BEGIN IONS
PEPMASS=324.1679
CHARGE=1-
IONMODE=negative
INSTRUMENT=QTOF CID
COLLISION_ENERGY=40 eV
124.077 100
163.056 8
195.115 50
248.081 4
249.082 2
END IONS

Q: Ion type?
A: [M+HCOO]-
Q: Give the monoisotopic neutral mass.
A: 279.1695
Q: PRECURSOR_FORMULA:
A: C14H22N5O4-
Q: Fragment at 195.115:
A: C10H15N2O2-
Q: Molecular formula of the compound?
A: C13H21N5O2
Q: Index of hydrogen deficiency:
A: 6
Q: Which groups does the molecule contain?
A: amide, piperidine
Q: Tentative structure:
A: CCNC(=O)CC1CCCCN1C(=O)c1cnnn1C
